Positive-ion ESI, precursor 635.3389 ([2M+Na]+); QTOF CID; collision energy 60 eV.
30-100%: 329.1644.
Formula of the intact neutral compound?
C17H23FN2O2
